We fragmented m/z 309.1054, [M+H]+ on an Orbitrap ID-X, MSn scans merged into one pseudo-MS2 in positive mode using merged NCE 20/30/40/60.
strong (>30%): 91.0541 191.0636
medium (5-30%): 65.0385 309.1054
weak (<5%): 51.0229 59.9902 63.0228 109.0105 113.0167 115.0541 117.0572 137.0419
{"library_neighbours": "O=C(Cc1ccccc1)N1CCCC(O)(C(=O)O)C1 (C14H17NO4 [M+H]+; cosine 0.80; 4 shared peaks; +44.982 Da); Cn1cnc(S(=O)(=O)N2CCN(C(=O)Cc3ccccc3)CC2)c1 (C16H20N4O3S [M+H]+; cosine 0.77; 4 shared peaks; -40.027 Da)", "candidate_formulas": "C18H16N2OS (-0.7 ppm), C10H18ClFN6S (-1.6 ppm), C9H16F4N2O5 (-4.6 ppm); 26 CHNOPSFCl formulas within 5 ppm", "formula": "C18H16N2OS", "fragments": "191.0636 C10H11N2S+; 117.0572 C8H7N+; 91.0541 C7H7+", "diagnostic_ions": "91.0541 = benzyl/tropylium", "groups": "amide; benzene ring; thiazole", "smiles": "O=C(Cc1ccccc1)Nc1ncc(Cc2ccccc2)s1"}
